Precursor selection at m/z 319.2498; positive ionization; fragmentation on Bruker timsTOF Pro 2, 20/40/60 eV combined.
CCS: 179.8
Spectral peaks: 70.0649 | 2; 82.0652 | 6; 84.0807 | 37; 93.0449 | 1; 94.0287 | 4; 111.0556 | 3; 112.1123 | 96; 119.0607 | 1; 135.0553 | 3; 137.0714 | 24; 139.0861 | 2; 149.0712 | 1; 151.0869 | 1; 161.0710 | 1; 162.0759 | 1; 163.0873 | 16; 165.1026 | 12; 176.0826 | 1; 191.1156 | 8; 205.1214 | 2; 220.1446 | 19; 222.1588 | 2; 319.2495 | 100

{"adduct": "[M+H]+", "neutral_mass": "318.2420", "precursor_ion": "C18H31N4O+", "fragments": "220.1446 C12H18N3O+; 163.0873 C9H11N2O+; 137.0714 C7H9N2O+; 112.1123 C7H14N+; 84.0807 C5H10N+", "formula": "C18H30N4O", "rdbe": "6", "groups": "tertiary amine, aniline nitrogen, pyridine, piperazine, pyrrolidine", "smiles": "N1(c2cccc(OCC)n2)CCN(CCC2CCCN2C)CC1"}
